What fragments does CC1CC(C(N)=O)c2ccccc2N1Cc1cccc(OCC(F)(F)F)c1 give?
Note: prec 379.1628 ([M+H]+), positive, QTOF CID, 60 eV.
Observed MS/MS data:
mz_values = np.array([189.053, 144.081, 146.097, 130.066, 91.055, 222.129, 250.123, 107.050, 78.047, 158.097, 106.042, 143.074, 117.060, 236.108, 118.066])
intensity_values = np.array([100, 83, 62, 46, 32, 26, 24, 14, 14, 12, 7, 6, 6, 6, 6])
ann = ["C9H8F3O+", "", "", "", "", "", "", "C7H7O+", "", "", "", "", "", "", "C8H8N+"]
